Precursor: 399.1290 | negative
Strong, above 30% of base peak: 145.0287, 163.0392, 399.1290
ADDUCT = [M-H]-
CANDIDATE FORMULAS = C19H23ClF2N2O3 (-0.6 ppm), C18H24O10 (-1.7 ppm), C11H23F2N8O2PS (-1.9 ppm), C22H22ClFN2O2 (+2.2 ppm), C22H24O5S (+4.6 ppm); 77 CHNOPSFCl formulas within 5 ppm
FORMULA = C18H24O10
FRAGMENTS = 163.0392 C9H7O3-; 145.0287 C9H5O2-
CLASS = Glycerolipids
SMILES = O=C(C=Cc1ccc(O)cc1)OC(CO)COC1OC(CO)C(O)C(O)C1O
NAME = Regaloside H
REPORTED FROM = Lilium pensylvanicum, Lilium mackliniae, Lilium auratum
INSTRUMENT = Orbitrap ID-X
COLLISION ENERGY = NCE 20
